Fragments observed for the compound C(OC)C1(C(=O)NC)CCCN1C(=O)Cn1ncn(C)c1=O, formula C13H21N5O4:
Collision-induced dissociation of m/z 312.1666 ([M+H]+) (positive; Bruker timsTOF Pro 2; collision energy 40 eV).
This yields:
{82.065, 7}[C5H8N+] {100.075, 5}[C5H10NO+] {112.051, 100}[C4H6N3O+] {114.092, 49}[C6H12NO+] {126.092, 8}[C7H12NO+] {140.046, 3}[C5H6N3O2+] {169.097, 2}[C8H13N2O2+]
Collision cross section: 165.7
